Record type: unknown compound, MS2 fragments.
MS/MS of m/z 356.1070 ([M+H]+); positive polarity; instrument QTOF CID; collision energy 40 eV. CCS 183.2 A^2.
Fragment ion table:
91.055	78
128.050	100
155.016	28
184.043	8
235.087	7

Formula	C18H17N3O3S
Smiles	CNS(=O)(=O)c1cccc(CNC(=O)c2ccc3ccccc3n2)c1
